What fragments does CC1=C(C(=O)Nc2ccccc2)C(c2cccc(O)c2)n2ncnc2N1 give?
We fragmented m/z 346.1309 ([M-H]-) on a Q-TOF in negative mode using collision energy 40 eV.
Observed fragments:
143.050: 1.00 = C10H7O-
262.088: 0.71 = C17H12NO2-
83.037: 0.42 = C2H3N4-
133.052: 0.20 = C6H5N4-
247.065: 0.16
253.074: 0.13 = C13H9N4O2-
219.081: 0.03
227.093: 0.02 = C12H11N4O-
92.051: 0.02 = C6H6N-
CCS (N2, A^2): 184.4
